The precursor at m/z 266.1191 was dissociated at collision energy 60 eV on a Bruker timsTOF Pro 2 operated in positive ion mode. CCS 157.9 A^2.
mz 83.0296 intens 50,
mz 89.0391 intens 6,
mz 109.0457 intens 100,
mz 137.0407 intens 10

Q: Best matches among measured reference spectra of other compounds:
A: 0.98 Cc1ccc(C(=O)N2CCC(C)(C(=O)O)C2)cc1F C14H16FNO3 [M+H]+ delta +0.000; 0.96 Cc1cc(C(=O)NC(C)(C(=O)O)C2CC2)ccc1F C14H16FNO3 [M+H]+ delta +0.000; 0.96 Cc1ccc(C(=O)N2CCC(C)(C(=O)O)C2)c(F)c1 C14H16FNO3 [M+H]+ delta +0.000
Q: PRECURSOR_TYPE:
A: [M+H]+
Q: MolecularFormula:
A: C14H16FNO3
Q: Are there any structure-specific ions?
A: 109.0457 = fluorobenzyl
Q: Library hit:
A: 2-[N-(cyclopropylmethyl)-1-(3-fluoro-4-methylphenyl)formamido]acetic acid
Q: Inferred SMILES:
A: Cc1ccc(C(=O)N(CC(=O)O)CC2CC2)cc1F
